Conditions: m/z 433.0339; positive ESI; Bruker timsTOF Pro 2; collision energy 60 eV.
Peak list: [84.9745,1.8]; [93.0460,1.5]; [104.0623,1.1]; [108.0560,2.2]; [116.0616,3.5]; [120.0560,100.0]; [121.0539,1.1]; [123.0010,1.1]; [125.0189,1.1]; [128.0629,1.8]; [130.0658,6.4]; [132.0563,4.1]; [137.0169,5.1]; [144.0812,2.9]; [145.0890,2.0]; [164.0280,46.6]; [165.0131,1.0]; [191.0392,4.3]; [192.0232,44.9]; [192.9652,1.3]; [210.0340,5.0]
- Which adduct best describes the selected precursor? [M+H]+
- What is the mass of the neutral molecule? 432.0256
- PRECURSOR_FORMULA: C18H18BrN4O2S+
- Exercise: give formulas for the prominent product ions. 192.0232 C8H6N3OS+, 191.0392 C8H7N4S+, 164.0280 C7H6N3S+, 137.0169 C6H5N2S+, 130.0658 C9H8N+, 116.0616 C9H8+
- What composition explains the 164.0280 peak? C7H6N3S+
- Determine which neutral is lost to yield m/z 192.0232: C10H12BrNO
- State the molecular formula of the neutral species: C18H17BrN4O2S
- What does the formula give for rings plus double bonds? 12
- What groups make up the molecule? amide, benzene ring, morpholine, pyrazole, thiazole, aryl bromide
- Inferred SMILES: Cn1cc(-c2nc(C(=O)N3CCOC(c4ccc(Br)cc4)C3)cs2)cn1
